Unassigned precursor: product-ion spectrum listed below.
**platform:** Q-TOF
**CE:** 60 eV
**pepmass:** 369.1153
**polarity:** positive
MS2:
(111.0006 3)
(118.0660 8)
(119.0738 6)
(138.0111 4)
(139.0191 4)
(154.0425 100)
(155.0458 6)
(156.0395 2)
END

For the [M+H]+ case the neutral comes to 369.1153 - 1.0073 = 368.1080 Da.
Elemental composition C16H21ClN4O2S (+1.8 ppm, RDBE 8), picked from 130 formulas within 10 ppm.
Major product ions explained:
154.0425 C8H9ClN+, loss of C8H13N3O2S
138.0111 C7H5ClN+, loss of C9H17N3O2S
119.0738 C8H9N+, loss of C8H13ClN3O2S
118.0660 C8H8N+, loss of C8H14ClN3O2S
Hence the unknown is Cc1nc(S(=O)(=O)N2CCN(c3cccc(Cl)c3)CC2C)cn1C, corresponding to C16H21ClN4O2S.
